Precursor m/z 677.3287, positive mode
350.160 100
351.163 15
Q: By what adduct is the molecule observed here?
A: [2M+Na]+
Q: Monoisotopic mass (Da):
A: 327.1695
Q: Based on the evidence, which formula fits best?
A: C17H21N5O2
Q: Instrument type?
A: Bruker timsTOF Pro 2
Q: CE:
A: stepped 20/40/60 eV
Q: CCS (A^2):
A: 247.9
